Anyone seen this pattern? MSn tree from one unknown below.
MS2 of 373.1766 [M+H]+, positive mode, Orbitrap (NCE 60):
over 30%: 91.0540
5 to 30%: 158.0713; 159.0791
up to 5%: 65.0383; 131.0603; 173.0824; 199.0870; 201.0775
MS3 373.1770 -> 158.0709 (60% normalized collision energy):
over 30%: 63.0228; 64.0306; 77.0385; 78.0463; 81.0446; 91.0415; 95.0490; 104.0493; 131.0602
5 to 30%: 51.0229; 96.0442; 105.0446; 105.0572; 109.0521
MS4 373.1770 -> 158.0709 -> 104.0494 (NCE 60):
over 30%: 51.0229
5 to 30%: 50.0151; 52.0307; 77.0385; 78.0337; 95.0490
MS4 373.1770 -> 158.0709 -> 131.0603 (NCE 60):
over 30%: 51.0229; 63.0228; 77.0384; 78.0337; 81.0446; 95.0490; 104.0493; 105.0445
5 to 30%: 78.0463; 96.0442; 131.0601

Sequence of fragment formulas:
C21H21N6O+ -(C12H13N3O)-> C9H8N3+ -(C2H2N2)-> C7H6N+
C21H21N6O+ -(C12H13N3O)-> C9H8N3+ -(CHN)-> C8H7N2+
Q: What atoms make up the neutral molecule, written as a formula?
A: C21H20N6O
Q: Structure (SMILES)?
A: Cc1c(C(=O)NCc2ccc(-n3ccnc3)nc2)cnn1Cc1ccccc1
